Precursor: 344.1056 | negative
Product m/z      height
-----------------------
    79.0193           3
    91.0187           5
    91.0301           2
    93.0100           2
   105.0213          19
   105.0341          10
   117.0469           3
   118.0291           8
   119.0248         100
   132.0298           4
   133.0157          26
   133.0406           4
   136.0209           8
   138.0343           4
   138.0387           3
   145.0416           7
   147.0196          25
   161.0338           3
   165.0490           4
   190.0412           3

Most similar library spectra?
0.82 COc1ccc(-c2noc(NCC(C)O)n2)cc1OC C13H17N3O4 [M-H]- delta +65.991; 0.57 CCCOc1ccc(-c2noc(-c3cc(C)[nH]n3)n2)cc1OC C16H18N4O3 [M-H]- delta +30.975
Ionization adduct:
[M-H]-
Which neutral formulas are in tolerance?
C17H16FN3O4 (+1.1 ppm), C13H20F4NO3P (+3.4 ppm), C17H17ClFN5 (-8.0 ppm); 75 CHNOPSFCl formulas within 10 ppm
MolecularFormula:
C17H16FN3O4
Annotate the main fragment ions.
118.0291 C7H4NO-, 105.0341 C7H5O-, 91.0187 C6H3O-
Connectivity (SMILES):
COc1ccc(-c2noc(NCc3ccc(O)c(F)c3)n2)cc1OC
Which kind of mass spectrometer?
Bruker timsTOF Pro 2
Which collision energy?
60 eV
Collision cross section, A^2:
287.9
